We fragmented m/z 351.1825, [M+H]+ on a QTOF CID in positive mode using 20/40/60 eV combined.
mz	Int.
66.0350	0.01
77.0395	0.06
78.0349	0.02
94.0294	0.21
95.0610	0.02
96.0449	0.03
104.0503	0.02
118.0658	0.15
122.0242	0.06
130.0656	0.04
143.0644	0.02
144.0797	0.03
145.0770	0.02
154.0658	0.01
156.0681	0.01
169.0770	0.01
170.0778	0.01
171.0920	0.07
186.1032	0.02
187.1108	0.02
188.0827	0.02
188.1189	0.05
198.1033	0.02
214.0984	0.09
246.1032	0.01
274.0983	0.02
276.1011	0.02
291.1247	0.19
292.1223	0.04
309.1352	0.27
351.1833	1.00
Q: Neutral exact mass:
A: 350.1743
Q: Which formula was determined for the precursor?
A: C20H23N4O2+
Q: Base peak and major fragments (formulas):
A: 309.1352 C17H17N4O2+, 291.1247 C17H15N4O+, 214.0984 C12H12N3O+, 118.0658 C8H8N+, 94.0294 C5H4NO+
Q: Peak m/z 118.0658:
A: C8H8N+
Q: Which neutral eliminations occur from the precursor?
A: C3H6 (propene) to 309.1352
Q: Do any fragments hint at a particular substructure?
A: 77.0395 = phenyl
Q: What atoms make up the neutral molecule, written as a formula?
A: C20H22N4O2
Q: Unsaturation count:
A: 12
Q: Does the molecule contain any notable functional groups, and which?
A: amide, benzene ring, pyridine, pyrazole
Q: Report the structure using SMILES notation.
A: Cc1nn(-c2ccccc2)c(C)c1NC(=O)c1cccc(OC(C)C)n1
